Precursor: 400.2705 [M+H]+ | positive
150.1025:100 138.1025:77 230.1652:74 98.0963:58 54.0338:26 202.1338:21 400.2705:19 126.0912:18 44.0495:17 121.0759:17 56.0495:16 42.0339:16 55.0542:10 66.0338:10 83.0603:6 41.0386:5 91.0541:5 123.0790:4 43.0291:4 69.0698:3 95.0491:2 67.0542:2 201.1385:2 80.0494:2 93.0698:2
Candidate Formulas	C22H33N5O2 (-0.5 ppm), C19H37ClF3N3 (+1.0 ppm), C17H36F3N5S (-2.8 ppm), C19H34FN5O3 (-3.4 ppm), C19H39F2NO3S (+3.4 ppm); 17 CHNOPSFCl formulas within 5 ppm
Formula	C22H33N5O2
Fragments	230.1652 C14H20N3+; 150.1025 C8H12N3+; 138.1025 C7H12N3+; 98.0963 C6H12N+; 54.0338 C3H4N+
Smiles	CCc1nc(C)cc(N2CCC3(NC(=O)CN4CCCCCC4=O)CCCC23)n1
Instrument	Orbitrap ID-X, MSn scans merged into one pseudo-MS2
Collision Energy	NCE 20/40/60 merged
